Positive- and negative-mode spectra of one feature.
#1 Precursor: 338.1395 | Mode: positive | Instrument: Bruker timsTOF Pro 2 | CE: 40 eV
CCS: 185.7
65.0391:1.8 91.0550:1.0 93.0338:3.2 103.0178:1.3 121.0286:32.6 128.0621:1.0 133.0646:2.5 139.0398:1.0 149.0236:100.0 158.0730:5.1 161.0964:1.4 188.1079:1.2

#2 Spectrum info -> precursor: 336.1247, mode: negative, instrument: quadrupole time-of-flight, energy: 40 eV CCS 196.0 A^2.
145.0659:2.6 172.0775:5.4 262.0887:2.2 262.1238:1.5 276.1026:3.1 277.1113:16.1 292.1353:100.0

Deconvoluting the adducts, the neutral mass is 337.1322 from 338.1395 as [M+H]+; 337.1320 from 336.1247 as [M-H]-.
1. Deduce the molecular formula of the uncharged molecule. C20H19NO4
2. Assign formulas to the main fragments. from the [M+H]+ precursor, 158.0730 C11H10O+; 149.0236 C8H5O3+; 121.0286 C7H5O2+; 93.0338 C6H5O+
3. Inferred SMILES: COc1ccc2c(c1)C1(CC1)CN(C(=O)c1ccc(C(=O)O)cc1)C2
